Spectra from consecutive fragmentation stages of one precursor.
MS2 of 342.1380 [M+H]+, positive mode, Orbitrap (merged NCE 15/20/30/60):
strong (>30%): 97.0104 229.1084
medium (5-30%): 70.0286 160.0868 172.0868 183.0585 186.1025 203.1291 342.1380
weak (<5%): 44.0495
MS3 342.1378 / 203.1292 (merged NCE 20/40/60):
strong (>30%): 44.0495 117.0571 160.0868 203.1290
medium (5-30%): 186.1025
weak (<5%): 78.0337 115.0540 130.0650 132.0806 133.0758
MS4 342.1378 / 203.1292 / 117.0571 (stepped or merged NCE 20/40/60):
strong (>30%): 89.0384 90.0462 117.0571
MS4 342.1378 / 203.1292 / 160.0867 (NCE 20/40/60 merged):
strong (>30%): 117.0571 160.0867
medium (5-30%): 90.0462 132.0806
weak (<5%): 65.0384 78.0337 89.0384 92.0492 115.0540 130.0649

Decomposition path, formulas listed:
C17H20N5OS+, minus C6H5NOS gives C11H15N4+, minus C2H5N gives C9H10N3+
FORMULA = C17H19N5OS
SMILES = Cc1cc(-c2cccnc2)nn1CCNC(=O)NCc1cccs1
